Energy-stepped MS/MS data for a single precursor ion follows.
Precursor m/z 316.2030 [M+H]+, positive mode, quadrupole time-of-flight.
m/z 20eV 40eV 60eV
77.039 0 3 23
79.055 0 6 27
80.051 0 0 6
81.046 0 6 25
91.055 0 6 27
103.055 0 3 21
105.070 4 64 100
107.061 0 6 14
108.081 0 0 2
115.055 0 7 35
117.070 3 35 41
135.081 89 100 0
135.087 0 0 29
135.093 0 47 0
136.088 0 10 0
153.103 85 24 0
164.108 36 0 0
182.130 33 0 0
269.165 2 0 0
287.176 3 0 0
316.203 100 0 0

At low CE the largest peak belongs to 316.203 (C18H26N3O2+); by high CE, 105.070 (C8H9+) is largest.
Which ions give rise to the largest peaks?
182.130 C9H16N3O+; 164.108 C10H14NO+; 153.103 C8H13N2O+; 135.093 C8H11N2+; 135.081 C9H11O+; 117.070 C9H9+; 115.055 C9H7+; 107.061 C6H7N2+
Write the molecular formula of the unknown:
C18H25N3O2
Structure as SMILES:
CC(NCC1CCCOC1c1ccn[nH]1)c1cccc(CO)c1
Which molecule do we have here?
{3-[1-({[(2R,3S)-2-(1H-pyrazol-5-yl)oxan-3-yl]methyl}amino)ethyl]phenyl}methanol
